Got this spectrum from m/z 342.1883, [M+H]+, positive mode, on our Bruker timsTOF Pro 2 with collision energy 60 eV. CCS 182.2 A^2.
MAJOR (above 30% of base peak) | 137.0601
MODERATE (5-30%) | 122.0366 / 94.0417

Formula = C18H25F2NO3
Smiles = COc1cc(CN2CCOC3(CCCCC3)C2)ccc1OC(F)F
Name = 4-{[4-(difluoromethoxy)-3-methoxyphenyl]methyl}-1-oxa-4-azaspiro[5.5]undecane
